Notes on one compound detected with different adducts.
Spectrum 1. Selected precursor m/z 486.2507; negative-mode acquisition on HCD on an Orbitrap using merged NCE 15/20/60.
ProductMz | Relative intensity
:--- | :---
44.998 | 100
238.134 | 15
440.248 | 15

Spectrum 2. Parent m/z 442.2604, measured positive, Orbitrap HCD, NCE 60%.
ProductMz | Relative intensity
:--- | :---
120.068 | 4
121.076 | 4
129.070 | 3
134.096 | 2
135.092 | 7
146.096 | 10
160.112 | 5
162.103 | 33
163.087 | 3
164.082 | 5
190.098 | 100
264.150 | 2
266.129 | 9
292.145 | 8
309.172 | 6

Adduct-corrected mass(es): 441.2525 from 486.2507 as [M+HCOO]-; 441.2531 from 442.2604 as [M+H]+.
FORMULA	C27H31N5O
FRAGMENTS	from the [M+H]+ precursor, 292.145 C18H18N3O+, 266.129 C16H16N3O+, 190.098 C10H12N3O+, 162.103 C9H12N3+, 146.096 C10H12N+
SMILES	O=C(NCCN1CCc2ccccc2C1)c1ccnc(N2CCNC(c3ccccc3)C2)c1
NAME	2-(3-PHENYLPIPERAZIN-1-YL)-N-[2-(1,2,3,4-TETRAHYDROISOQUINOLIN-2-YL)ETHYL]PYRIDINE-4-CARBOXAMIDE
